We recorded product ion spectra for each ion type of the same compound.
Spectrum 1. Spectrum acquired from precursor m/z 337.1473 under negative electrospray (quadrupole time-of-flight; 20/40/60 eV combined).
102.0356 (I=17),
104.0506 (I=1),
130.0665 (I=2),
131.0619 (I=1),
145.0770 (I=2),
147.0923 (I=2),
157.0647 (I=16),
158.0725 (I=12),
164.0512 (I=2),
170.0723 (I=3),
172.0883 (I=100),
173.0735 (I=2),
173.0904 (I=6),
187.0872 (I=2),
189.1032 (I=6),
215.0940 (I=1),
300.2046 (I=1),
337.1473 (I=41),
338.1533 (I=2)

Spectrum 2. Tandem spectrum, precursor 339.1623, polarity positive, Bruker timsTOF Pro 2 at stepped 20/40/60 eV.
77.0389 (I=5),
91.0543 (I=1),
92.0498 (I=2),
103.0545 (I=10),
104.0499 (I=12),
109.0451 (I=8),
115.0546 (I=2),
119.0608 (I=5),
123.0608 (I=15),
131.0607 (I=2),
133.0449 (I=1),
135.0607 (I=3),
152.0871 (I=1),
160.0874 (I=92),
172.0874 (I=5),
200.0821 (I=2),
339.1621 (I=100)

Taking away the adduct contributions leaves 338.1546 from 337.1473 as [M-H]-, 338.1550 from 339.1623 as [M+H]+.
formula: C19H19FN4O
fragments: from the [M+H]+ precursor, 160.0874 C9H10N3+; 123.0608 C8H8F+; 109.0451 C7H6F+; 103.0545 C8H7+; 77.0389 C6H5+
smiles: Cc1nc(-c2ccccc2)n(CC(=O)NCCc2ccc(F)cc2)n1
